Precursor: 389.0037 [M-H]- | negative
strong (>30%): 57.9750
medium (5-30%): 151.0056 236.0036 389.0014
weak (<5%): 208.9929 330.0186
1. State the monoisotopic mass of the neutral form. 390.0109
2. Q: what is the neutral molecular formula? C17H12Cl2N4OS
3. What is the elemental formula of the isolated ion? C17H11Cl2N4OS-
4. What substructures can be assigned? lactam; aniline nitrogen; benzene ring; aryl chloride
5. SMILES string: c1cc(Cl)ccc1N1C(=S)NN2CC(=O)N(c3ccc(Cl)cc3)C=C21
6. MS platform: Orbitrap ID-X
7. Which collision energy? stepped or merged NCE 20/30/60
